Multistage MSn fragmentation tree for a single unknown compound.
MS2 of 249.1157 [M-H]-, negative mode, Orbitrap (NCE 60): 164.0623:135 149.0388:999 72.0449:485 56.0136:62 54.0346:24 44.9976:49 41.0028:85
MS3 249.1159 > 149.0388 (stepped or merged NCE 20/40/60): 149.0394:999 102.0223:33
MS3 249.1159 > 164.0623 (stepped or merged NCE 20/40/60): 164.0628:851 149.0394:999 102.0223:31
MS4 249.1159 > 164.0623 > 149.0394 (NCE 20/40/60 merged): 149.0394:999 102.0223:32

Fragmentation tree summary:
C12H14FN4O- -(C4H7NO)-> C8H7FN3- -(CH3)-> C7H4FN3-
So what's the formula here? C12H15FN4O
Assigned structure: CNC(=O)CCNc1nc2ccc(F)cc2n1C
Molecule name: 3-[(6-fluoro-1-methyl-1H-1,3-benzodiazol-2-yl)amino]-N-methylpropanamide
